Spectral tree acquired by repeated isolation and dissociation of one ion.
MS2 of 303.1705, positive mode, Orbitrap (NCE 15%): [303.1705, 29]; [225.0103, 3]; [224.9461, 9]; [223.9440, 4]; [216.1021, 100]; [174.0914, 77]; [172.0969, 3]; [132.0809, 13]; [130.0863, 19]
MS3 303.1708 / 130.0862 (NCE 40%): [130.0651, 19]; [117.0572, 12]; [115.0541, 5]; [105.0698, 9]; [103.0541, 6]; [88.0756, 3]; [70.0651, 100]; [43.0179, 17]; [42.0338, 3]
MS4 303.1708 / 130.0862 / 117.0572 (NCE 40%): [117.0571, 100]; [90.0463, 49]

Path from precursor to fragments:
C17H23N2O3+, minus C11H11NO gives C6H12NO2+
- Ionized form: [M+H]+
- What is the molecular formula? C17H22N2O3
- Structure, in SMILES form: CC(=O)N1CCc2ccccc2C1CC(=O)N1CC(C)(O)C1
